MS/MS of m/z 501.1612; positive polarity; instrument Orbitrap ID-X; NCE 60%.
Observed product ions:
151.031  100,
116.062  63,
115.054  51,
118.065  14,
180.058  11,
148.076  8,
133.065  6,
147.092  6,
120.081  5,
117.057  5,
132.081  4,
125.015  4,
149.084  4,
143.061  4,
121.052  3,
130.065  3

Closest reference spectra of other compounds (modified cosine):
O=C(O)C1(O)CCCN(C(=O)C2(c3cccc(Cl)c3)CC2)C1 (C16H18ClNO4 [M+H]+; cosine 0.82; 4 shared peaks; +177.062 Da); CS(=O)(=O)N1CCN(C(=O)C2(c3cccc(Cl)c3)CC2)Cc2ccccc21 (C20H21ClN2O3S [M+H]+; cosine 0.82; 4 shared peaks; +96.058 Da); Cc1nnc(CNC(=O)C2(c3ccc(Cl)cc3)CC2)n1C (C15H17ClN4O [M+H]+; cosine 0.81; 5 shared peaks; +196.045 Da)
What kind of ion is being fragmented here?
[M+H]+
Determine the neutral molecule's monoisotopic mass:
500.1537
MolecularFormula:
C26H29ClN2O4S
Give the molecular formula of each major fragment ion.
180.058 C10H11ClN+; 151.031 C9H8Cl+; 148.076 C9H10NO+; 147.092 C9H11N2+; 133.065 C9H9O+; 118.065 C8H8N+; 116.062 C9H8+; 115.054 C9H7+
The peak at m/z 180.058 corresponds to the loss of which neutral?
C16H19NO4S
Substructure-indicative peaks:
125.015 = chlorobenzyl
What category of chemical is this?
Benzene and substituted derivatives / Sulfanilides
Which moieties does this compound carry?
alcohol; methoxy; tertiary amine; aniline nitrogen; sulfonamide; benzene ring; aryl chloride
Identified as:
kn-93
In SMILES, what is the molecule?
COc1ccc(S(=O)(=O)N(CCO)c2ccccc2CN(C)CC=Cc2ccc(Cl)cc2)cc1
